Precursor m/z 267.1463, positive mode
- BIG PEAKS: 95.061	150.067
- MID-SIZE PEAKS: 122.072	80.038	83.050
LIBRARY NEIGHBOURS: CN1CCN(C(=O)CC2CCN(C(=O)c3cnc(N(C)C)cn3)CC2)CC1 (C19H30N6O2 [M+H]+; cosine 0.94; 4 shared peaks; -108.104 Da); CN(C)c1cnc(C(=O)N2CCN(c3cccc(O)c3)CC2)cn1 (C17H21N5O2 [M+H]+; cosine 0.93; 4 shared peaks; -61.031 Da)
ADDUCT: [M+H]+
NEUTRAL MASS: 266.1379
FORMULA: C12H18N4O3
PRECURSOR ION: C12H19N4O3+
FRAGMENTS: 150.067 C7H8N3O+, 122.072 C6H8N3+, 80.038 C4H4N2+
GROUPS: amide, alcohol
SMILES: CN(C)c1cnc(C(=O)NCC2(O)CCOC2)cn1
INSTRUMENT: Bruker timsTOF Pro 2
COLLISION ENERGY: 40 eV
